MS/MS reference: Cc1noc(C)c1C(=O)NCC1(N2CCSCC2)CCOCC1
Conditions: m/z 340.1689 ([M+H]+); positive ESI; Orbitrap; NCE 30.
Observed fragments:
340.1669/31 [C16H26N3O3S+] 237.1238/100 [C12H17N2O3+] 208.0908/5 [C10H14N3S+] 207.1130/25 [C11H15N2O2+] 191.0637/8 175.0865/55 [C10H11N2O+] 149.0594/22 141.0655/8 [C6H9N2O2+] 124.0391/47 [C6H6NO2+] 121.0645/8 [C8H9O+] 104.0526/56 [C4H10NS+] 97.0645/88 [C6H9O+] 96.0804/10 [C6H10N+]
